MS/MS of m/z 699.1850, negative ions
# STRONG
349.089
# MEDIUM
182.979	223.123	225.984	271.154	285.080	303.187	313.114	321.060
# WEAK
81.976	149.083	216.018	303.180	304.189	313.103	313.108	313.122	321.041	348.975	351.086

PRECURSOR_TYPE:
[2M-H]-
State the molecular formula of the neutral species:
C16H19ClN4OS
Which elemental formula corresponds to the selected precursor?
C32H37Cl2N8O2S2-
Can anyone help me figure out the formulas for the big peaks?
182.979 C7H4ClN2S-
Inferred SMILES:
CC1CC(NC(=O)c2c[nH]nc2-c2ccc(Cl)s2)CN1C1CC1
What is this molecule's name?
3-(5-chlorothiophen-2-yl)-N-(1-cyclopropyl-5-methylpyrrolidin-3-yl)-1H-pyrazole-4-carboxamide
Instrument:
Bruker timsTOF Pro 2
Energy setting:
60 eV
CCS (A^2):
262.5
